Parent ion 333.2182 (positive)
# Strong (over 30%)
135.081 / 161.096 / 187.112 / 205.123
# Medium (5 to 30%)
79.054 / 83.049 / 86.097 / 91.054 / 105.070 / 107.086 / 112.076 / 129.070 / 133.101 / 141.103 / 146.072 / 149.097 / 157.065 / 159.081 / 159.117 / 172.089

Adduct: [M+H]+
Formula: C19H28N2O3
Smiles: Cc1ccc(CNC(=O)N(C)C2CCC2)c(OCC2CCOC2)c1
Instrument: Bruker timsTOF Pro 2
Collision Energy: 20/40/60 eV combined
Ccs: 178.5
